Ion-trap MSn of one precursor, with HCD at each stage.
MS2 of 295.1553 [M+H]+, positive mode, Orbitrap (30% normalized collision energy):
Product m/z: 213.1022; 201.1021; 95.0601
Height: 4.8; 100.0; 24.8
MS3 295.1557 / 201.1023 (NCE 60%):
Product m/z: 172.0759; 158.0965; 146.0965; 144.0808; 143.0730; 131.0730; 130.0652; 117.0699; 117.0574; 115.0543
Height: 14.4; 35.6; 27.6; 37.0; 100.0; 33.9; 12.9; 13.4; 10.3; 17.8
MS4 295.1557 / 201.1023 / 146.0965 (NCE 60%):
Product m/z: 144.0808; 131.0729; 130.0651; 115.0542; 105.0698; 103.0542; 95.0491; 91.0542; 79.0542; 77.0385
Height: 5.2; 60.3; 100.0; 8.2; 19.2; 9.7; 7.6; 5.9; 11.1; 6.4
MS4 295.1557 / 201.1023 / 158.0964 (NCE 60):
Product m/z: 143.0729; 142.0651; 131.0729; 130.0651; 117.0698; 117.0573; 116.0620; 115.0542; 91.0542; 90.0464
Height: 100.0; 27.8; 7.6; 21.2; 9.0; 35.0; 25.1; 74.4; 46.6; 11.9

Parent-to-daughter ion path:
C17H19N4O+, minus C5H6N2 gives C12H13N2O+, minus C2HNO gives C10H12N+
C17H19N4O+, minus C5H6N2 gives C12H13N2O+, minus CHNO gives C11H12N+
1. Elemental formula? C17H18N4O
2. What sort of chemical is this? Organoheterocyclic compounds > Indoles and derivatives > N-alkylindoles
3. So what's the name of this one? alosetron
4. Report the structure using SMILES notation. Cc1[nH]cnc1CN1CCc2c(c3ccccc3n2C)C1=O
